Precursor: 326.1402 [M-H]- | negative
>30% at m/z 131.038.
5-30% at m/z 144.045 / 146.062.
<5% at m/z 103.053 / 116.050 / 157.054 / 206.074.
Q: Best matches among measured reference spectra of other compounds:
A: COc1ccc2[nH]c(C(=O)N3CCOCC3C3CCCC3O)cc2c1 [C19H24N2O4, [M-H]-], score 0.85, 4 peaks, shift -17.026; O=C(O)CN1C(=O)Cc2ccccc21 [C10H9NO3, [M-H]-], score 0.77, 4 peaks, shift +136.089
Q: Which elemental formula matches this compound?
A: C19H21NO4
Q: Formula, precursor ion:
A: C19H20NO4-
Q: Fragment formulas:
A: 146.062 C9H8NO-; 144.045 C9H6NO-
Q: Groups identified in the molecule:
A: carboxylic acid; amide; methoxy; benzene ring
Q: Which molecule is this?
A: 4-[2-(2-methoxy-2-phenylpropanamido)ethyl]benzoic acid
Q: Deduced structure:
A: COC(C)(C(=O)NCCc1ccc(C(=O)O)cc1)c1ccccc1
Q: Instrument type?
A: Bruker timsTOF Pro 2
Q: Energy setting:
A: 60 eV
Q: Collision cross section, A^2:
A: 263.7
